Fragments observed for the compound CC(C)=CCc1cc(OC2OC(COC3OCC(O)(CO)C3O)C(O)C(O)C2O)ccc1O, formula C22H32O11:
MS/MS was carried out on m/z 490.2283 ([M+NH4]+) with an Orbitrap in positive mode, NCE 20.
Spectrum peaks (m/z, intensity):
69.0333:0.048 [C4H5O+]|85.0282:0.059 [C4H5O2+]|87.0439:0.138 [C4H7O2+]|97.0283:0.164 [C5H5O2+]|100.1120:0.173|115.0389:0.814 [C5H7O3+]|127.0390:0.042 [C6H7O3+]|133.0495:1.000 [C5H9O4+]|
145.0497:0.095 [C6H9O4+]|150.0762:0.252|179.1072:0.165 [C11H15O2+]|203.1073:0.059 [C13H15O2+]|221.1180:0.070 [C13H17O3+]|241.0715:0.034 [C11H13O6+]|245.1178:0.042 [C15H17O3+]|257.1179:0.049 [C16H17O3+]|
259.0820:0.043 [C11H15O7+]|275.1289:0.086 [C16H19O4+]|277.0932:0.034 [C11H17O8+]|295.1042:0.033
